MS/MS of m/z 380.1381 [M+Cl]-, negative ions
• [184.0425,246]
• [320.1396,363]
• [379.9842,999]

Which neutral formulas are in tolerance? C18H23N3O4 (-0.5 ppm), C18H29ClFNS (-1.8 ppm), C14H27F3NO3P (+1.8 ppm); 23 CHNOPSFCl formulas within 5 ppm. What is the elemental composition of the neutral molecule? C18H23N3O4. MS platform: Orbitrap ID-X. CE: NCE 20%.
